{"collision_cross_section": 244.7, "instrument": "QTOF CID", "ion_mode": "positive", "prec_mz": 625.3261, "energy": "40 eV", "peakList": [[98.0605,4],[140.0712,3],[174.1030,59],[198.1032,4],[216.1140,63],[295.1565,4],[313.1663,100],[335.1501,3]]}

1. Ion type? [2M+H]+
2. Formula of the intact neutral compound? C17H20N4O2
3. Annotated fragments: 313.1663 C17H21N4O2+; 295.1565 C17H19N4O+; 216.1140 C12H14N3O+; 198.1032 C12H12N3+; 174.1030 C10H12N3+
4. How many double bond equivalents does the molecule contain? 10
5. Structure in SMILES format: Cc1ccc(-n2ccc(NC(=O)CC3CCCC(=O)N3)n2)cc1
